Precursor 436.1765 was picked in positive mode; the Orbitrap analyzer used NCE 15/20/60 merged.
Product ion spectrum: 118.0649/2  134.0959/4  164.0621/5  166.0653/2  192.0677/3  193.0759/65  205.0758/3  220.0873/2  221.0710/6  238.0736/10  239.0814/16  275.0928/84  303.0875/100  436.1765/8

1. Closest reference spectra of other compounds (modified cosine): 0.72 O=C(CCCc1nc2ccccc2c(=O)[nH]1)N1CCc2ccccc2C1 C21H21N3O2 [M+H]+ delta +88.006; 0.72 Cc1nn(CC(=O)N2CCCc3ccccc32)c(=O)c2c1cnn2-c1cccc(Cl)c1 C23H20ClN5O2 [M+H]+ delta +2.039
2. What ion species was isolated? [M+H]+
3. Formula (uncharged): C26H21N5O2
4. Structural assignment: O=C(Cn1ncn2nc(-c3cccc4ccccc34)cc2c1=O)N1CCCc2ccccc21
